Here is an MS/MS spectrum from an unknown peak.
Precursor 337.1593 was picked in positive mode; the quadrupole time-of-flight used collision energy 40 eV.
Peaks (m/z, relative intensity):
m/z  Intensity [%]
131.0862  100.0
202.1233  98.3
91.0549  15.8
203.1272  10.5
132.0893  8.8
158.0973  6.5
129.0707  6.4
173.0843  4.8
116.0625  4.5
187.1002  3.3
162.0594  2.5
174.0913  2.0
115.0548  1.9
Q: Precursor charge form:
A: [M+H]+
Q: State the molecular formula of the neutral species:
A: C17H24N2O3S
Q: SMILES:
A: Cc1ccccc1C1(C(=O)NCCN2CCS(=O)(=O)CC2)CC1
Q: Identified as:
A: N-[2-(1,1-dioxo-1lambda6-thiomorpholin-4-yl)ethyl]-1-(2-methylphenyl)cyclopropane-1-carboxamide
